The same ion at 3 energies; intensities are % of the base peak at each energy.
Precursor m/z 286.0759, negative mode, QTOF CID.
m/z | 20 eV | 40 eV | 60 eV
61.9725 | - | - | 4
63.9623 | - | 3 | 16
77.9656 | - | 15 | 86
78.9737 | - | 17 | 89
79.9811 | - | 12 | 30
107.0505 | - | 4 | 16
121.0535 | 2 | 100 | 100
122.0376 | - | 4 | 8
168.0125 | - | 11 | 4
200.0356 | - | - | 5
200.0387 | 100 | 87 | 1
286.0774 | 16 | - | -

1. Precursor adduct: [M-H]-
2. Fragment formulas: 200.0387 C8H10NO3S-; 168.0125 C7H6NO2S-; 107.0505 C7H7O-; 79.9811 H2NO2S-; 78.9737 HNO2S-; 77.9656 NO2S-; 63.9623 O2S-
3. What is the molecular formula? C12H17NO5S
4. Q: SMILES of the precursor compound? COc1ccc(C)cc1S(=O)(=O)NCCCC(=O)O
